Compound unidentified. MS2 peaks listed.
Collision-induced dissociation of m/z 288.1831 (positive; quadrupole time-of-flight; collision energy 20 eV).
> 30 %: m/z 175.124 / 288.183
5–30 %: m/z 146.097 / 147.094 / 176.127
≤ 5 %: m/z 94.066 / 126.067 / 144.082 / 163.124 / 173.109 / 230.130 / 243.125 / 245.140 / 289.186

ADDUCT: [M+H]+
FORMULA: C15H21N5O
GROUPS: tertiary amine; aniline nitrogen; pyridine; pyrrolidine
SMILES: Cc1cccc(C2CCCN2Cc2nc(N(C)C)no2)n1
